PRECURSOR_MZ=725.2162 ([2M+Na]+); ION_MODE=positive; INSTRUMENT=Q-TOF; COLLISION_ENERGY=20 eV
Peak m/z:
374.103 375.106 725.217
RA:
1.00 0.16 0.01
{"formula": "C18H14FN5O2", "fragments": "374.103 C18H14FN5NaO2+"}
